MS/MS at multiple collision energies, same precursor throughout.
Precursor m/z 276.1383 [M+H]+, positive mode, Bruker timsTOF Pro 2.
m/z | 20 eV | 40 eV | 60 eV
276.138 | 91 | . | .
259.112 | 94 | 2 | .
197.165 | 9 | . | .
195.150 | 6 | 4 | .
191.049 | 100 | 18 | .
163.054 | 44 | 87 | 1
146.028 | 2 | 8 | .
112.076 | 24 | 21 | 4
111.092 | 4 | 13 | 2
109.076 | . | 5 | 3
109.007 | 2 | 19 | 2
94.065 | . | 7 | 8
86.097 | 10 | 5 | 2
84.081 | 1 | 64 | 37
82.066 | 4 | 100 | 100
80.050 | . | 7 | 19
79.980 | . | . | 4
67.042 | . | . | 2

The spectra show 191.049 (C6H11N2O3S+) as the strongest signal at low energy, with 82.066 (C5H8N+) taking its place at high energy.
Q: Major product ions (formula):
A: 259.112 C11H19N2O3S+; 191.049 C6H11N2O3S+; 163.054 C5H11N2O2S+; 112.076 C6H10NO+; 111.092 C6H11N2+; 84.081 C5H10N+; 82.066 C5H8N+; 80.050 C5H6N+
Q: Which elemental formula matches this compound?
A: C11H21N3O3S
Q: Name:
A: N-cyclopentyl-1-sulfamoylpiperidine-4-carboxamide
Q: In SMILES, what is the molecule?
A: NS(=O)(=O)N1CCC(C(=O)NC2CCCC2)CC1
